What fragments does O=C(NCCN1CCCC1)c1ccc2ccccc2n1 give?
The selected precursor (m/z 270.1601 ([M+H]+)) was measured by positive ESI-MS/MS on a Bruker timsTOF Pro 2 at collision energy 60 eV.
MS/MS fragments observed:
m/z	Rel. Int. (%)
77.0389	3
101.0387	8
128.0497	100
155.0606	11
